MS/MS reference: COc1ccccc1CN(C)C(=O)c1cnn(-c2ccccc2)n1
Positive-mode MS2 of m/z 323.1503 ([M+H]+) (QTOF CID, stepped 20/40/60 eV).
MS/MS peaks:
Abundant at m/z 91.055 121.066.
Less abundant at m/z 93.071 172.051.
Low abundance at m/z 65.039 215.094.
